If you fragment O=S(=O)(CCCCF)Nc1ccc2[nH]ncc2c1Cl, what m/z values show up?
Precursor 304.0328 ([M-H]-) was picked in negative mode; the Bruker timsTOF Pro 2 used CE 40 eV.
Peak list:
102.0227 32 | 129.0333 713 | 137.9985 42 | 139.0062 38 | 145.0275 21 | 165.0099 999 | 166.0176 661 C7H5ClN3- | 192.9949 26 | 304.0336 25 C11H12ClFN3O2S-
CCS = 164.2
